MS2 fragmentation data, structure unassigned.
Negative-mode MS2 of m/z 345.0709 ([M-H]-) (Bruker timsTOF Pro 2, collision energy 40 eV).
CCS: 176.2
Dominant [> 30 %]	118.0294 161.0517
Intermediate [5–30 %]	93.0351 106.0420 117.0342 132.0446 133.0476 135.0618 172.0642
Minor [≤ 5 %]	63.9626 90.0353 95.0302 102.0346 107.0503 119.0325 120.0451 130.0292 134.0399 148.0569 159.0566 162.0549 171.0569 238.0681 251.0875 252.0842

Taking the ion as [M-H]-, the neutral mass is 345.0709 + 1.0073 = 346.0782 Da.
Taking C17H15FN2O3S from the 116 candidates at 10 ppm (-1.6 ppm error, RDBE 11).
Taking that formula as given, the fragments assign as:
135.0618 C9H8F-, loss of C8H6N2O3S
132.0446 C8H6NO-, loss of C9H8FNO2S
120.0451 C7H6NO-, loss of C10H8FNO2S
118.0294 C7H4NO-, loss of C10H10FNO2S
117.0342 C8H5O-, loss of C9H9FN2O2S
Assign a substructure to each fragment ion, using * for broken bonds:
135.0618 *C1CC1c1ccc(F)cc1
132.0446 *Cc1noc2ccccc12
120.0451 *c1noc2ccccc12
118.0294 *c1noc2ccccc12
Confirmed: O=S(=O)(Cc1noc2ccccc12)NC1CC1c1ccc(F)cc1 (C17H15FN2O3S).
